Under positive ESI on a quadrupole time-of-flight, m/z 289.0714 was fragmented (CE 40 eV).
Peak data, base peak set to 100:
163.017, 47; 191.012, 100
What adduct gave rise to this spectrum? [M+H]+. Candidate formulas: C8H9F5N4O2 (-1.5 ppm), C11H8F4N4O (+2.4 ppm), C9H13F4N2O2P (-3.3 ppm), C11H16F4S2 (+4.1 ppm), C10H12F4O5 (+7.1 ppm); 51 CHNOPSFCl formulas within 10 ppm. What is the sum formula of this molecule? C11H8F4N4O. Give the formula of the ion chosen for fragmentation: C11H9F4N4O+. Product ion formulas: 191.012 C8H3F4O+, 163.017 C7H3F4+. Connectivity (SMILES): O=C(Nc1n[nH]c(C)n1)c1ccc(F)cc1C(F)(F)F.
